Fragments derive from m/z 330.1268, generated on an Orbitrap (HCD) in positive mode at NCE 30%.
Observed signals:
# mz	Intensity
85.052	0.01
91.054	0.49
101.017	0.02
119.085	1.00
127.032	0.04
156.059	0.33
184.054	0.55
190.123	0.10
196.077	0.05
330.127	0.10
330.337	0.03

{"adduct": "[M+H]+", "neutral_mass": "329.1198", "precursor_ion": "C17H20N3O2S+", "fragments": "184.054 C7H10N3OS+; 119.085 C9H11+; 91.054 C7H7+", "formula": "C17H19N3O2S", "groups": "amide; lactam; benzene ring; piperazine; thiazole", "smiles": "CCC(C(=O)N1CCN(c2nccs2)C(=O)C1)c1ccccc1"}
